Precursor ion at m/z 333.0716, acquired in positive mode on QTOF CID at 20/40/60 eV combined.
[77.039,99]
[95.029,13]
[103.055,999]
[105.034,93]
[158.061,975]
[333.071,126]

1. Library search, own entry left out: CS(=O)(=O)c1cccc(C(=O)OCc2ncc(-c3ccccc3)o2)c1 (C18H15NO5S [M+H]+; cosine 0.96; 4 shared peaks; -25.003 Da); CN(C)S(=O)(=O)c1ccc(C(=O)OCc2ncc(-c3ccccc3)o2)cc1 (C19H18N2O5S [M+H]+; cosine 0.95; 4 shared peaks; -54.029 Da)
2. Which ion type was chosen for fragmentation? [M+H]+
3. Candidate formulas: C15H18ClFO3S (-1.8 ppm), C16H13FN2O3S (+3.7 ppm), C13H17ClF4OS (+5.6 ppm), C19H12N2O2S (+7.2 ppm), C8H12ClF3N6O3 (+9.6 ppm); 101 CHNOPSFCl formulas within 10 ppm
4. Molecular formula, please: C16H13FN2O3S
5. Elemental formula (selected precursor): C16H14FN2O3S+
6. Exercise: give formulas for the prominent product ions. 77.039 C6H5+
7. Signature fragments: 77.039 = phenyl
8. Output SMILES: O=S(=O)(NCc1ncc(-c2ccccc2)o1)c1ccccc1F
